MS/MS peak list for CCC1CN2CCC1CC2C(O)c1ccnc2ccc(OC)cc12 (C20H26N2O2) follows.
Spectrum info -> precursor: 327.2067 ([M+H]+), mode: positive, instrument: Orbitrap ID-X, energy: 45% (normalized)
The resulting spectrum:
+++, over 30%: [55.0541; 160.0757; 172.0759; 184.0759; 186.0916; 309.1974; 327.2077]
++, 5 to 30%: [110.0963; 198.0918; 227.1185; 253.1341; 281.1661]
